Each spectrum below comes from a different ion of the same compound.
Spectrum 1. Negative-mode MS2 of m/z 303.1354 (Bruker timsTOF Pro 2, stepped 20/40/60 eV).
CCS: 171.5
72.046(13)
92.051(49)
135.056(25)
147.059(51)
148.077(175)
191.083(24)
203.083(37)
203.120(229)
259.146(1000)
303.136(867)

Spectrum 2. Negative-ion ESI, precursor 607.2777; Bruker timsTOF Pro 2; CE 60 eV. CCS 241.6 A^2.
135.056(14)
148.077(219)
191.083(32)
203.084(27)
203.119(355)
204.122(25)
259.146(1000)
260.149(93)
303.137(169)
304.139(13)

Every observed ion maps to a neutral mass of 304.1427 from 303.1354 as [M-H]-; 304.1425 from 607.2777 as [2M-H]-.
{"formula": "C16H20N2O4", "fragments": "from the [2M-H]- precursor, 303.137 C16H19N2O4-; 259.146 C15H19N2O2-; 203.119 C12H15N2O-; 191.083 C10H11N2O2-; 148.077 C9H10NO-", "smiles": "CCC(=O)Nc1cccc(C(=O)N2CC(C)C(C(=O)O)C2)c1"}
